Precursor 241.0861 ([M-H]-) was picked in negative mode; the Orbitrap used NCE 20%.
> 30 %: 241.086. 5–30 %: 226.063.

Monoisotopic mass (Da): 242.0943. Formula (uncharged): C15H14O3. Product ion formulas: 226.063 C14H10O3-. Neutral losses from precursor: CH3 (a methyl radical) to 226.063. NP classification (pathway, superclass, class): Shikimates and Phenylpropanoids / Stilbenoids. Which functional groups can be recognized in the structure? phenol, methoxy, benzene ring. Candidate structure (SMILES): c1c(O)cc(C=Cc2cccc(O)c2)cc1OC. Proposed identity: Thunalbene.
